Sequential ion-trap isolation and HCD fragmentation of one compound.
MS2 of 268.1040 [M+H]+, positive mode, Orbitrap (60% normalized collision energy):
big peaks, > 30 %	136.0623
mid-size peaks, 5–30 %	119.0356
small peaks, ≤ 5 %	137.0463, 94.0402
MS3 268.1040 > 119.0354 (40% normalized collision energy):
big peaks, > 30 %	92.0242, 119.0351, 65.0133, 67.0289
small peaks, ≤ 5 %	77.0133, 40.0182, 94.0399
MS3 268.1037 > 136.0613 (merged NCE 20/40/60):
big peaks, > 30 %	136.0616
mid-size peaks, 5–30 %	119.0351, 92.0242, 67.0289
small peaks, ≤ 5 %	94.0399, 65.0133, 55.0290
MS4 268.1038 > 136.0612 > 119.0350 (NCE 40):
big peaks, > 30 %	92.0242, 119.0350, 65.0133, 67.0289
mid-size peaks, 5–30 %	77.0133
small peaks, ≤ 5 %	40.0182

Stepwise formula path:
C10H14N5O4+ -(C5H11NO4)-> C5H3N4+
C10H14N5O4+ -(C5H8O4)-> C5H6N5+ -(H3N)-> C5H3N4+
Molecular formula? C10H13N5O4. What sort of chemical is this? Purine nucleosides. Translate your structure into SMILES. Nc1ncnc2c1ncn2C1OC(CO)C(O)C1O. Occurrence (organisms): Crocus sativus, Ophiocordyceps sinensis and others.
